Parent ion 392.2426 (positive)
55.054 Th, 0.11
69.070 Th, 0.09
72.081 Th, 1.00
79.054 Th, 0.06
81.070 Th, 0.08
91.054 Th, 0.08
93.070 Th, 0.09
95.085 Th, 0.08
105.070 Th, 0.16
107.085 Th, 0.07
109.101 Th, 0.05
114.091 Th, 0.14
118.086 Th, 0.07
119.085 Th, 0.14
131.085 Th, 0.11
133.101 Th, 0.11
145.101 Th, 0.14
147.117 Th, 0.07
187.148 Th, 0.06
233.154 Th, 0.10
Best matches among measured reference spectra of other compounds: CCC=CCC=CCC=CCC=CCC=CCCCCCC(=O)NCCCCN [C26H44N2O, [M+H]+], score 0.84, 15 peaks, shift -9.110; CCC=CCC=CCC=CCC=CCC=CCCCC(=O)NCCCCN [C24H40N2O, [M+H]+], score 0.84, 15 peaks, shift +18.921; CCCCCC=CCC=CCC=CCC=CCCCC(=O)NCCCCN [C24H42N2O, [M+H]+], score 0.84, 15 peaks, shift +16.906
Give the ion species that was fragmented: [M+H]+
Which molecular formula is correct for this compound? C22H33NO5
Product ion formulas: 145.101 C11H13+; 133.101 C10H13+; 131.085 C10H11+; 119.085 C9H11+; 114.091 C6H12NO+; 105.070 C8H9+; 72.081 C4H10N+; 55.054 C4H7+
Likely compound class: Organoheterocyclic compounds / Naphthofurans
What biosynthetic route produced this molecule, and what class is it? Terpenoids; Sesquiterpenoids; Drimane sesquiterpenoids
Can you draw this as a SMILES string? CC(=O)NC(C(=O)OC1CCC(C)(C)C2CCC3=C(COC3=O)C12C)C(C)C
Which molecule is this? Purpuride
Where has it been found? Penicillium purpurogenum
MS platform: Orbitrap ID-X
CE: 60% (normalized)
